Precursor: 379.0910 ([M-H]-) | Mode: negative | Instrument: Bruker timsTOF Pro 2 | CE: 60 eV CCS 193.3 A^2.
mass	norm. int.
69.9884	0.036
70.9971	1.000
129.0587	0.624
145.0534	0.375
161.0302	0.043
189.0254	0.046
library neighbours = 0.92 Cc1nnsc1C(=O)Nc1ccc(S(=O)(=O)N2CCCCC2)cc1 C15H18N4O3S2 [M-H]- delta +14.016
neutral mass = 380.0977
candidate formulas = C16H20N4O3S2 (+1.6 ppm), C10H21N8O2PS2 (+4.3 ppm), C25H17O2P (+4.4 ppm), C16H13ClN10 (-8.0 ppm); 166 CHNOPSFCl formulas within 10 ppm
formula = C16H20N4O3S2
rdbe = 9
smiles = Cc1nnsc1C(=O)Nc1ccc(S(=O)(=O)N2CCC(C)CC2)cc1
